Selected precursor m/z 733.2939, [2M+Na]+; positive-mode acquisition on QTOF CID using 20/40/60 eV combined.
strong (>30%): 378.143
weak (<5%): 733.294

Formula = C19H21N3O4
Precursor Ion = C38H42N6NaO8+
Fragments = 378.143 C19H21N3NaO4+
